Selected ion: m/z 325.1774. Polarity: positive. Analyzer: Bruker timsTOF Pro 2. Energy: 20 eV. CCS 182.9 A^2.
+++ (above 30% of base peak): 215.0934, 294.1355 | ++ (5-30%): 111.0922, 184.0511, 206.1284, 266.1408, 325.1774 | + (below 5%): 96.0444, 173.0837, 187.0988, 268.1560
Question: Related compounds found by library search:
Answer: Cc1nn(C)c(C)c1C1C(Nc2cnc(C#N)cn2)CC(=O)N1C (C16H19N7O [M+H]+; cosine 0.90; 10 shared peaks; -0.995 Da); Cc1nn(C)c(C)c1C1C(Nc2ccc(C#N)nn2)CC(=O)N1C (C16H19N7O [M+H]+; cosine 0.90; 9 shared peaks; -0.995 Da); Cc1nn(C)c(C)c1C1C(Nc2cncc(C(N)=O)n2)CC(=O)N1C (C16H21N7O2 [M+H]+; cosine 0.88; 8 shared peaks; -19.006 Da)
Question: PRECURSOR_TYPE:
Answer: [M+H]+
Question: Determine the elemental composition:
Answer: C17H20N6O
Question: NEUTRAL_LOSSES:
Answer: CH5N (methylamine) to 294.1355
Question: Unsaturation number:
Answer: 11
Question: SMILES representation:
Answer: Cc1nn(C)c(C)c1C1C(Nc2ccc(C#N)cn2)CC(=O)N1C
Question: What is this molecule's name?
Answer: 6-{[(2S,3R)-1-methyl-5-oxo-2-(1,3,5-trimethyl-1H-pyrazol-4-yl)pyrrolidin-3-yl]amino}pyridine-3-carbonitrile
